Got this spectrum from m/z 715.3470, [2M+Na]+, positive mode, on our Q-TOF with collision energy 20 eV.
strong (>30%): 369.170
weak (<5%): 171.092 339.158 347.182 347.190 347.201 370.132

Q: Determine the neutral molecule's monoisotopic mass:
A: 346.1794
Q: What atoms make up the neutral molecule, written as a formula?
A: C21H22N4O
Q: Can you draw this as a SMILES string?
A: Cc1nn(-c2ccccc2)cc1CNc1ccc2c(c1)CCCC(=O)N2
